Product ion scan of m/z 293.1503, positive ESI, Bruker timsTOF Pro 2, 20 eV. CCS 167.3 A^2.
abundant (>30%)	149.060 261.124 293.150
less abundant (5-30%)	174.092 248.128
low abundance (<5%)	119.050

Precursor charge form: [M+H]+
Mass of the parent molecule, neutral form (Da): 292.1423
What's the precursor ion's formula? C15H21N2O4+
Peak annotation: 261.124 C14H17N2O3+; 248.128 C14H18NO3+; 174.092 C11H12NO+; 149.060 C9H9O2+
m/z 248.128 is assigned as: C14H18NO3+
Characteristic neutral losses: CH4O (methanol) to 261.124, CH3NO (formamide (or NH3 + CO)) to 248.128
Elemental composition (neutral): C15H20N2O4
Double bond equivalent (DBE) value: 7
Groups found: ester, amide, methoxy, tertiary amine, benzene ring, morpholine
Tentative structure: COC(=O)c1ccccc1CN1CC(C)OC(C(N)=O)C1
